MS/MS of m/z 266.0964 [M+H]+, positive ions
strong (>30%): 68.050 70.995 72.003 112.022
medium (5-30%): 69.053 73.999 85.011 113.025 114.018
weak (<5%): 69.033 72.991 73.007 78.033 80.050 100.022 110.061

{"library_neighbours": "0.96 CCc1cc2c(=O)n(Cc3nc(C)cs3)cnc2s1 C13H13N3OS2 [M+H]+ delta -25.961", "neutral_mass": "265.0885", "candidate_formulas": "C9H16FN3O3S (-2.0 ppm), C12H15N3O2S (+2.4 ppm), C17H12FNO (-4.4 ppm), C10H17FNO4P (+4.5 ppm); 23 CHNOPSFCl formulas within 10 ppm", "formula": "C12H15N3O2S", "fragments": "112.022 C5H6NS+; 100.022 C4H6NS+; 68.050 C4H6N+", "rdbe": "7", "smiles": "Cc1csc(CNC(=O)Cc2c(C)noc2C)n1", "instrument": "Bruker timsTOF Pro 2", "collision_energy": "60 eV", "ccs": "161.3"}
